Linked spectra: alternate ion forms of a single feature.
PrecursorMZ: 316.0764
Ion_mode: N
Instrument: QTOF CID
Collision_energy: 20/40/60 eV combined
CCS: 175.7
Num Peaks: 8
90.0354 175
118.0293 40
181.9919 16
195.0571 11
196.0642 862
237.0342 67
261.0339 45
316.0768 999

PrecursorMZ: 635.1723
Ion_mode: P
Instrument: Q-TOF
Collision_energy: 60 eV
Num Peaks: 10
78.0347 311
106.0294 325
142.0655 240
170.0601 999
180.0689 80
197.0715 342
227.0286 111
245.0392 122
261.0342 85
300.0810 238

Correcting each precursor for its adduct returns 317.0837 from 316.0764 as [M-H]-, 317.0825 from 635.1723 as [2M+H]+.
- Elemental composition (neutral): C15H15N3O3S
- What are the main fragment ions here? from the [2M+H]+ precursor, 197.0715 C12H9N2O+, 106.0294 C6H4NO+, 78.0347 C5H4N+
- Report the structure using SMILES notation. O=C(Nc1cccc(S(=O)(=O)NC2CC2)c1)c1ccccn1
